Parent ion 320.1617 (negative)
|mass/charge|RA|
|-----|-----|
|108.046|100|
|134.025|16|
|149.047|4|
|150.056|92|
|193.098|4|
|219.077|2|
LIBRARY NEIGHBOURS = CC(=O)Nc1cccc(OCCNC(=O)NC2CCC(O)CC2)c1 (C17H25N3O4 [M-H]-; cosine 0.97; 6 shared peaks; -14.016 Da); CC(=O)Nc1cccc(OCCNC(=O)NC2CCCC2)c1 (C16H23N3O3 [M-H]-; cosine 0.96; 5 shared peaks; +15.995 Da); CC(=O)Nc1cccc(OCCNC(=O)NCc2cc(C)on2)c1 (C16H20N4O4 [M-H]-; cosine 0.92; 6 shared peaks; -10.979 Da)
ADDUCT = [M-H]-
CANDIDATE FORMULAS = C16H23N3O4 (+0.4 ppm), C16H29ClFNS (-1.1 ppm), C14H28FN3S2 (-5.9 ppm), C15H26F2NO2P (+6.4 ppm), C16H23F4NO (-8.1 ppm); 25 CHNOPSFCl formulas within 10 ppm
FORMULA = C16H23N3O4
PRECURSOR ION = C16H22N3O4-
FRAGMENTS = 193.098 C10H13N2O2-, 150.056 C8H8NO2-, 149.047 C8H7NO2-, 134.025 C7H4NO2-, 108.046 C6H6NO-
SMILES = CC(=O)Nc1cccc(OCCNC(=O)NC2CCOCC2)c1
INSTRUMENT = Bruker timsTOF Pro 2
COLLISION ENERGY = 40 eV
CCS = 175.4
